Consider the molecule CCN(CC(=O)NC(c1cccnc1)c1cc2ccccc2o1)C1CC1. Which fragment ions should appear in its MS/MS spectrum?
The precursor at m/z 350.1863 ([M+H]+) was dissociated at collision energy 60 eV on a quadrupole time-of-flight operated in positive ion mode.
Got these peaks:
{98.0971, 2} (C6H12N+); {127.0540, 4}; {151.0543, 11};
{152.0624, 41}; {178.0653, 13} (C13H8N+); {179.0732, 19} (C13H9N+);
{180.0810, 92} (C13H10N+); {181.0650, 18}; {190.0667, 2} (C14H8N+);
{206.0622, 3} (C14H8NO+); {207.0681, 26} (C14H9NO+); {208.0761, 100} (C14H10NO+)
